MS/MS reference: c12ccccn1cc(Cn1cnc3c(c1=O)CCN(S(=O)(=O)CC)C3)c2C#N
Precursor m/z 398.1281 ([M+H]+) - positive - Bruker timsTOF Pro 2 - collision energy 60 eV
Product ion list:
- +++ [above 30% of base peak]: 155.061 [C10H7N2+]
- ++ [5-30%]: 128.050 [C9H6N+] 129.049
- + [below 5%]: 78.034 101.039 [C8H5+] 153.045 [C10H5N2+]
Collision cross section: 194.2
